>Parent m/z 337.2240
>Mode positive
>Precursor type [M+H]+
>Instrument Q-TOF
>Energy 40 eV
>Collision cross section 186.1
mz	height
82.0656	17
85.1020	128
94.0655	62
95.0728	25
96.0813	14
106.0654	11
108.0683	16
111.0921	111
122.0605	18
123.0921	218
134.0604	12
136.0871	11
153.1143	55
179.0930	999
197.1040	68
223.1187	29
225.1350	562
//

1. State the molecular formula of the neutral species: C17H28N4O3
2. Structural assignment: CCOC(=O)c1nc(C2CCN(C(=O)C(C)C(C)(C)C)CC2)n[nH]1
